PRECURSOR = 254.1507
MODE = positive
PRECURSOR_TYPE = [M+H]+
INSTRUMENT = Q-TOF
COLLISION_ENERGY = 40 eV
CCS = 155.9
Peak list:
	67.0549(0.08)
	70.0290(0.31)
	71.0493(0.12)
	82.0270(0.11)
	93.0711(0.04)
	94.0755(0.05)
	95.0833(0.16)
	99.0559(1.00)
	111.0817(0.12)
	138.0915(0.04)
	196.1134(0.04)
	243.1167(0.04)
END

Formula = C12H19N3O3
Smiles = C1CCCOC1CCNC(=O)NCc1ccon1
